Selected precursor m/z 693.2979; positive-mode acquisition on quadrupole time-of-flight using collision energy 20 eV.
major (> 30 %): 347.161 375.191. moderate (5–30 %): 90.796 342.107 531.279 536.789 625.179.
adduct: [2M+H]+
formula: C17H22N4O2S
precursor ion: C34H45N8O4S2+
